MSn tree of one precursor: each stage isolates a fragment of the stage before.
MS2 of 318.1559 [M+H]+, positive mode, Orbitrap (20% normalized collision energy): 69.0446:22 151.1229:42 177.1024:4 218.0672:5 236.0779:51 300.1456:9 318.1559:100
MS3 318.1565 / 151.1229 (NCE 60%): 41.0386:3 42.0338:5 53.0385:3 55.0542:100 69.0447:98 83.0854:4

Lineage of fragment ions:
C15H20N5O3+, minus C6H5N3O3 gives C9H15N2+
Which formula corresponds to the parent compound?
C15H19N5O3
Assigned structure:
n1(CC(=O)O)ccc(NC(=O)c2cnn(C3CCCCC3)c2)n1
